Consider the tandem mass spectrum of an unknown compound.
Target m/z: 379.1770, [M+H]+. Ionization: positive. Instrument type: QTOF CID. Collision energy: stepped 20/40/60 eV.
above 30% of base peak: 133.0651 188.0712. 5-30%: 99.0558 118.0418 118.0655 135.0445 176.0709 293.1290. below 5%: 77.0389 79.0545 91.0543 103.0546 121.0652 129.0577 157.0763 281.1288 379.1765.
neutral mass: 378.1692
fragments: 293.1290 C18H17N2O2+; 188.0712 C11H10NO2+; 176.0709 C10H10NO2+; 118.0655 C8H8N+; 99.0558 C4H7N2O+
formula: C21H22N4O3
groups: methoxy; aniline nitrogen; urea; benzene ring
smiles: N1(Cc2ccccc2NCc2ncc(-c3ccc(OC)cc3)o2)CCNC1=O
